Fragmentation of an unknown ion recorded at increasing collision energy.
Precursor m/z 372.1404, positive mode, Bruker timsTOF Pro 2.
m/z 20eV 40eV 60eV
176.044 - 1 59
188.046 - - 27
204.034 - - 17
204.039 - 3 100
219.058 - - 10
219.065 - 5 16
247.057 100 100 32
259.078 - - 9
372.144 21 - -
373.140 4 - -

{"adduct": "[M+H-CH3OH]+", "fragments": "247.057 C14H9F2O2+, 219.065 C13H9F2O+", "formula": "C22H23F2NO4", "smiles": "COC(=O)C(C)CN(C(=O)c1ccc(-c2ccc(OC)cc2F)cc1F)C1CC1"}
